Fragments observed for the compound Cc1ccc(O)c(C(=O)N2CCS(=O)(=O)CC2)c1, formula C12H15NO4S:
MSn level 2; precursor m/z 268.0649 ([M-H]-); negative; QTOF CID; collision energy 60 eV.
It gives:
m/z 63.963 / 93 [O2S-], 77.040 / 53 [C6H5-], 78.987 / 44 [CH3O2S-], 90.986 / 106 [C2H3O2S-], 105.035 / 348 [C7H5O-], 107.051 / 999 [C7H7O-], 131.037 / 80, 132.045 / 354 [C8H6NO-]
CCS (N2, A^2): 158.0
